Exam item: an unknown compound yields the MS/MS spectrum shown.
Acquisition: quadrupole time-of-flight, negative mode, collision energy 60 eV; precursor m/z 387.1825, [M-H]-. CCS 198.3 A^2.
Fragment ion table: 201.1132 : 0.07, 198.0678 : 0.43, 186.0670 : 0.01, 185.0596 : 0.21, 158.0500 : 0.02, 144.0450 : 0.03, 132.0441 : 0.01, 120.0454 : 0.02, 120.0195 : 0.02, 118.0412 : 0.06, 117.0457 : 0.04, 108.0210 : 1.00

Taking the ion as [M-H]-, the neutral mass is 387.1825 + 1.0073 = 388.1898 Da.
Mass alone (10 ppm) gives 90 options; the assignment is C23H24N4O2, error -0.4 ppm, RDBE 14.
Fragment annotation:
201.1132 C11H13N4-, loss of C12H10O2
198.0678 C11H8N3O-, loss of C12H15NO
144.0450 C9H6NO-, loss of C14H17N3O
118.0412 C6H4N3-, loss of C17H19NO2
117.0457 C7H5N2-, loss of C16H18N2O2
108.0210 C4H2N3O-, loss of C19H21NO
Substructures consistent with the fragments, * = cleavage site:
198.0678 *Cn1cc(NC(=O)c2ccccc2)cn1
144.0450 *CCN(*)C(=O)c1ccccc1
108.0210 *C(=O)Nc1cnn(*)c1
Spectrum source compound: O=C(Nc1cnn(CC2CCCCN2C(=O)c2ccccc2)c1)c1ccccc1, C23H24N4O2.
